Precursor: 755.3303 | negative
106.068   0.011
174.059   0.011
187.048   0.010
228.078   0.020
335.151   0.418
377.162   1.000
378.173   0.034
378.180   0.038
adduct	[2M-H]-
formula	C21H22N4O3
groups	amide; benzene ring; imidazole
smiles	CC(=O)Nc1cccc(C(=O)Nc2ccc3[nH]c(C4CCCO4)nc3c2)c1C
instrument	Bruker timsTOF Pro 2
collision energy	60 eV
ccs	261.1
